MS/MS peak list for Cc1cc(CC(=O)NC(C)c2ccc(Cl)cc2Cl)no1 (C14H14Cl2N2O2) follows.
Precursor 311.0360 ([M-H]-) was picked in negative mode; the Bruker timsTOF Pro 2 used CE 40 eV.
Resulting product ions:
-----
moz:138.042; rel_int:100; id:C6H6N2O2-
moz:96.033; rel_int:39; id:C4H4N2O-
moz:96.046; rel_int:15; id:C5H6NO-
moz:82.030; rel_int:14; id:C4H4NO-
moz:95.026; rel_int:8
-----
